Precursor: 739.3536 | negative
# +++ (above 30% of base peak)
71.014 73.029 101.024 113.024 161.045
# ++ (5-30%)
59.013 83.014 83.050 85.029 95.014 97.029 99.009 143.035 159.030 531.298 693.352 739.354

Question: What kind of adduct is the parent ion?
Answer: [M+HCOO]-
Question: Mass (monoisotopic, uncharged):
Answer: 694.3564
Question: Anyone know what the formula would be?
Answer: C36H54O13
Question: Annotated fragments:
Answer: 161.045 C6H9O5-; 101.024 C4H5O3-; 71.014 C3H3O2-
Question: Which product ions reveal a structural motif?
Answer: 113.024 = hexuronic-acid or hexose ring fragment; 59.013 = acetate or sugar cross-ring ion
Question: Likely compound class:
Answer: Steroid lactones
Question: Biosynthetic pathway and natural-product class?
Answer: Terpenoids > Steroids
Question: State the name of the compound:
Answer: Boivinide c
Question: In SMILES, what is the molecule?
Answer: COC1CC(OC2CCC3(C=O)C(CCC4C3CCC3(C)C(C5=CC(=O)OC5)CCC43O)C2)OC(C)C1OC1OC(CO)C(O)C(O)C1O
Question: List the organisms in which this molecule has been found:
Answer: Strophanthus boivinii
Question: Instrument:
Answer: Orbitrap ID-X
Question: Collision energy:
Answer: merged NCE 20/30/60
